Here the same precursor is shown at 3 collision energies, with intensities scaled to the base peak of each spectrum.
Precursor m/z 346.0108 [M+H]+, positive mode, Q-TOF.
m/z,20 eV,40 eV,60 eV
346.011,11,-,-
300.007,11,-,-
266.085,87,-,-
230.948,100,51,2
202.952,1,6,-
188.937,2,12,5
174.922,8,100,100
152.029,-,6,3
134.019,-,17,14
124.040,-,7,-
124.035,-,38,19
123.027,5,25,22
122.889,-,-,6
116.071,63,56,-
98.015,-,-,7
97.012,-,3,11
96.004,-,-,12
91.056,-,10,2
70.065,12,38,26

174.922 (C5H4BrS+) becomes the base peak at high energy, while 230.948 (C8H8BrOS+) holds that role at low energy.
Annotated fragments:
300.007 C12H15BrNOS+; 266.085 C13H16NO3S+; 230.948 C8H8BrOS+; 188.937 C6H6BrS+; 174.922 C5H4BrS+; 134.019 C8H6S+; 124.035 C7H8S+; 123.027 C7H7S+
Composition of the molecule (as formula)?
C13H16BrNO3S
Q: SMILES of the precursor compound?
O=C(O)C1CCCN1C(=O)CCCc1ccc(Br)s1
